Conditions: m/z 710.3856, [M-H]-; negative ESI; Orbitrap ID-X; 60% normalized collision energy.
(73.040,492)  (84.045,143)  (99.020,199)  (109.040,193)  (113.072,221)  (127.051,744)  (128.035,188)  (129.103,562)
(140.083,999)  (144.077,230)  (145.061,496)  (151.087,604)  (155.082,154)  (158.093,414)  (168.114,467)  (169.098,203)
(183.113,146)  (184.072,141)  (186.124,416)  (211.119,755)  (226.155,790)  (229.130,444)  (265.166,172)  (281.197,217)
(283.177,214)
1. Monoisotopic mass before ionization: 711.3915
2. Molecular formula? C31H53N9O10
3. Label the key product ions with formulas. 226.155 C11H20N3O2-; 211.119 C9H15N4O2-; 151.087 C8H11N2O-; 145.061 C5H9N2O3-; 140.083 C6H10N3O-; 129.103 C6H13N2O-; 127.051 C5H7N2O2-; 73.040 C2H5N2O-
4. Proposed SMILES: C(=O)(CNC(=O)C(CC(C)C)NC(=O)C1CCCN1C(=O)CN)NC(C(=O)NC(C)C(=O)NCC(=O)NC(CCC(N)=O)C(=O)O)C(C)CC
5. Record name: Gplgiagq
